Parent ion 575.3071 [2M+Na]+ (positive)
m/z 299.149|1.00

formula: C14H20N4O2
fragments: 299.149 C14H20N4NaO2+
smiles: CN(CCC(=O)NC1CC1)C(=O)c1n[nH]c2c1CCC2
instrument: Bruker timsTOF Pro 2
collision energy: 20/40/60 eV combined
ccs: 228.0
